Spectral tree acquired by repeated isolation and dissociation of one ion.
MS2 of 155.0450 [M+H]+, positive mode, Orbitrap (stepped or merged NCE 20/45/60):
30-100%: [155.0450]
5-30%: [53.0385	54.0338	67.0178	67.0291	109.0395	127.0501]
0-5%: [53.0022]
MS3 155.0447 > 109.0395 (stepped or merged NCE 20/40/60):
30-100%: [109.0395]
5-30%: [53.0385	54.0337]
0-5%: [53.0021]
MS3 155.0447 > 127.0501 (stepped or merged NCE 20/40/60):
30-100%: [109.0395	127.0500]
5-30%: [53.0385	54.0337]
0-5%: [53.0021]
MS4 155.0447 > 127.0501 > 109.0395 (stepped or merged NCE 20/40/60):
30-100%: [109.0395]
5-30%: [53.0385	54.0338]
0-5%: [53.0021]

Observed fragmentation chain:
C6H7N2O3+ -(CH2O2)-> C5H5N2O+
C6H7N2O3+ -(CO)-> C5H7N2O2+ -(H2O)-> C5H5N2O+
Write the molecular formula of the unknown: C6H6N2O3
Structural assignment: Cc1cc(=O)c(C(=O)O)n[nH]1
Best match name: 6-methyl-4-oxo-1,4-dihydropyridazine-3-carboxylic acid
